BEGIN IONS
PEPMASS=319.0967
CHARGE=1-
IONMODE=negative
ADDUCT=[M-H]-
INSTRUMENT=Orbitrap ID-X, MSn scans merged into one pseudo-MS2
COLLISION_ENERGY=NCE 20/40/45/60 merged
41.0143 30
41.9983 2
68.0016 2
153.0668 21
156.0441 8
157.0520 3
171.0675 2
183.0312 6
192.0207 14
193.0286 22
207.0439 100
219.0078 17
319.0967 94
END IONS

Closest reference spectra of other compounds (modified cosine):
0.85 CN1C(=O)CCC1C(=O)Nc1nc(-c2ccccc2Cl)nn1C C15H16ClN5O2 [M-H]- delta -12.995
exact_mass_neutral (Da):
320.1040
What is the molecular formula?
C15H17ClN4O2
Q: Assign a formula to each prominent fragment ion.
219.0078 C9H4ClN4O-, 207.0439 C9H8ClN4-, 193.0286 C8H6ClN4-, 183.0312 C9H3N4O-, 156.0441 C8H4N4-
Anything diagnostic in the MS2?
41.9983 = cyanate
Which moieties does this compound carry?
amide, benzene ring, aryl chloride
Report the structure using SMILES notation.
Cn1nc(-c2ccccc2Cl)nc1NC(=O)C1CCOCC1
